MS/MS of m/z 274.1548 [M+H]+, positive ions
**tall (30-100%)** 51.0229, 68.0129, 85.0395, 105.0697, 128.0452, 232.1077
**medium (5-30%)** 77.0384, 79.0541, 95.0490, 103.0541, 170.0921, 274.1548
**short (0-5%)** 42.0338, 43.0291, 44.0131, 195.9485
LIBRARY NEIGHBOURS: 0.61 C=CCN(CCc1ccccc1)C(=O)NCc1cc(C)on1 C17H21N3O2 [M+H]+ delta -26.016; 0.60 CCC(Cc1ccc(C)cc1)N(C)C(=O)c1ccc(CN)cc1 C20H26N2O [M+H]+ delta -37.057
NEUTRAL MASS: 273.1477
CANDIDATE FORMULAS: C15H19N3O2 (-0.7 ppm), C12H23ClF3N (+1.5 ppm), C7H21ClFN7O (-1.8 ppm), C10H20ClN7 (+2.4 ppm); 9 CHNOPSFCl formulas within 5 ppm
FORMULA: C15H19N3O2
NAME: Mavacamten
SMILES: CC(Nc1cc(=O)n(C(C)C)c(=O)[nH]1)c1ccccc1
INSTRUMENT: Orbitrap ID-X, MSn scans merged into one pseudo-MS2
COLLISION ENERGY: NCE 20/30/40/60 merged
